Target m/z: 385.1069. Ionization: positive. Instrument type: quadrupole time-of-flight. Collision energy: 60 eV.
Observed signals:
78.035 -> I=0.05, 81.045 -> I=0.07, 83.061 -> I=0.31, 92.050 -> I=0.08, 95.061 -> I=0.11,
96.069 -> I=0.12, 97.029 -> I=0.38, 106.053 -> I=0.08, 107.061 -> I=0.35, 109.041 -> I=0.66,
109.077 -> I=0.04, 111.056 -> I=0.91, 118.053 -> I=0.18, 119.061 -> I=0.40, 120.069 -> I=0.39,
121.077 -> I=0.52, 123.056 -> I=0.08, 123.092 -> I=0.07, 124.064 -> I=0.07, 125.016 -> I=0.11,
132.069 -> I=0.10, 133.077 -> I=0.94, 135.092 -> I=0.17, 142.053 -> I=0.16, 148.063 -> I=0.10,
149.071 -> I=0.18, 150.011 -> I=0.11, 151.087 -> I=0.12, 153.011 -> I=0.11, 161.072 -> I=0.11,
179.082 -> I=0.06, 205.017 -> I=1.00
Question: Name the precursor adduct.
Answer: [M+H]+
Question: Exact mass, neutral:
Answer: 384.0989
Question: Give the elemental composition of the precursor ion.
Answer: C19H18ClN4O3+
Question: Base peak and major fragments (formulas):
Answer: 205.017 C10H6ClN2O+, 133.077 C8H9N2+, 121.077 C7H9N2+, 111.056 C5H7N2O+, 109.041 C5H5N2O+
Question: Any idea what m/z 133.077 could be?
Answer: C8H9N2+
Question: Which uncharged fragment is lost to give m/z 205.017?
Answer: C9H12N2O2
Question: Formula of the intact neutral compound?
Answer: C19H17ClN4O3
Question: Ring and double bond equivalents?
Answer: 13
Question: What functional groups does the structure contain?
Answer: benzene ring; furan; imidazole; aryl chloride
Question: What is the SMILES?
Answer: C1COC(c2nccn2C)C1c1nc(-c2cc3cc(Cl)cc(C)c3o2)no1
Question: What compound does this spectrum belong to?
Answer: 3-(5-chloro-7-methyl-1-benzofuran-2-yl)-5-[(2R,3R)-2-(1-methyl-1H-imidazol-2-yl)oxolan-3-yl]-1,2,4-oxadiazole
